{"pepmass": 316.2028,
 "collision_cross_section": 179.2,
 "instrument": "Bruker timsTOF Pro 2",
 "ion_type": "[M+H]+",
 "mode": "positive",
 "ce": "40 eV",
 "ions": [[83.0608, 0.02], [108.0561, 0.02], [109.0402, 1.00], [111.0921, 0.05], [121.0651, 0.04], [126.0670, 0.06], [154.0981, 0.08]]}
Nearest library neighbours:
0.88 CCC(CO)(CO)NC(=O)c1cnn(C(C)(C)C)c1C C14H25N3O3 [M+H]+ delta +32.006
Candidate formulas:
C18H25N3O2 (+2.7 ppm), C17H30ClNO2 (-3.1 ppm), C15H29ClF3N (+4.6 ppm), C15H29N3O2S (-8.0 ppm); 18 CHNOPSFCl formulas within 10 ppm
Which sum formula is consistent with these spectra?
C18H25N3O2
SMILES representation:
CCn1nc(C)cc1C(=O)NC(C)(C)Cc1ccccc1OC
Annotated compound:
1-ethyl-N-[1-(2-methoxyphenyl)-2-methylpropan-2-yl]-3-methyl-1H-pyrazole-5-carboxamide
